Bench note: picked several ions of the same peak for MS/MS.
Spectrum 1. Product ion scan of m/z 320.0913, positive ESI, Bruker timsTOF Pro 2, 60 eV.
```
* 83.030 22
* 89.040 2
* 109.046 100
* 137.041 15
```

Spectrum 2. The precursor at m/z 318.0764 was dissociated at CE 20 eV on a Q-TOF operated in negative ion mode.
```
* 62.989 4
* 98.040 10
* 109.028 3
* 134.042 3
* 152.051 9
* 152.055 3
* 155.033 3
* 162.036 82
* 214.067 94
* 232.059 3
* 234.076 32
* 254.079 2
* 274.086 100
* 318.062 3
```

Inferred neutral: 319.0840 from 320.0913 as [M+H]+; 319.0837 from 318.0764 as [M-H]-
1. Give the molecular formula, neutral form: C14H13F4NO3
2. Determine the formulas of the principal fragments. from the [M-H]- precursor, 274.086 C13H12F4NO-, 214.067 C13H9FNO-, 162.036 C9H5FNO-, 109.028 C4H4F3-
3. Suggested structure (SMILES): Cc1c(F)cccc1C(=O)N1CCC(C(=O)O)(C(F)(F)F)C1
